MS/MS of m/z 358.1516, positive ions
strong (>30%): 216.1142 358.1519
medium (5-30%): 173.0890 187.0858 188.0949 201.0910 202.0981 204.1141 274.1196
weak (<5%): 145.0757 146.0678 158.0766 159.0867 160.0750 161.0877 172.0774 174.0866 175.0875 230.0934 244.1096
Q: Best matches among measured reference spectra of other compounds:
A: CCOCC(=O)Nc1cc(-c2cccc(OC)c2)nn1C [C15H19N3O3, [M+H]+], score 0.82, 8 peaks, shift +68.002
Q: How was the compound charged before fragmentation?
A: [M+H]+
Q: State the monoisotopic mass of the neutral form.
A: 357.1437
Q: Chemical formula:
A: C17H19N5O4
Q: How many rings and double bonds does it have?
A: 11
Q: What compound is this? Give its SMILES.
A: COc1cccc(-c2cc(NC(=O)COCc3nc(C)no3)n(C)n2)c1
Q: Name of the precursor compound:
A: N-[3-(3-methoxyphenyl)-1-methyl-1H-pyrazol-5-yl]-2-[(3-methyl-1,2,4-oxadiazol-5-yl)methoxy]acetamide
Q: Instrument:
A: Bruker timsTOF Pro 2
Q: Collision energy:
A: stepped 20/40/60 eV
Q: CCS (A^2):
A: 188.2
